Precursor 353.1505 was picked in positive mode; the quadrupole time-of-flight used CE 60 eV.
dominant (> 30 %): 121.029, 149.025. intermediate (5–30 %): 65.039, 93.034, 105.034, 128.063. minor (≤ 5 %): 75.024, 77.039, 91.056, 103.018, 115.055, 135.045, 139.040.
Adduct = [M+H]+
Neutral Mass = 352.1423
Formula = C20H20N2O4
Rdbe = 12
Smiles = NC(=O)C1(c2ccccc2)CCN(C(=O)c2ccc(C(=O)O)cc2)CC1
